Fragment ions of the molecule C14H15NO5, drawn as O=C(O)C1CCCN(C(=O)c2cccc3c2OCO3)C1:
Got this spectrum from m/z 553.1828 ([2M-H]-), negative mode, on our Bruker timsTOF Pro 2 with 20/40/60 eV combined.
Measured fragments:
strong (>30%): 91.019 276.089
medium (5-30%): 121.030 232.099
